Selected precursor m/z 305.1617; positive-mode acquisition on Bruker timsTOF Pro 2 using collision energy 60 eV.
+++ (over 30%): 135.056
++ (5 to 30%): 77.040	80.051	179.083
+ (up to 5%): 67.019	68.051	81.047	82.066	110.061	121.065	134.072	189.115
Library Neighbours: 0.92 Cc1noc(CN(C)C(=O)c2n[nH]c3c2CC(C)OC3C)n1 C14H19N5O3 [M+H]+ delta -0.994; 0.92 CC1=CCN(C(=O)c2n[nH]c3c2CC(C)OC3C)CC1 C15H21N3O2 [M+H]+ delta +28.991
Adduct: [M+H]+
Formula: C15H20N4O3
Precursor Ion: C15H21N4O3+
Smiles: Cc1noc(C)c1CNC(=O)c1n[nH]c2c1CC(C)OC2C
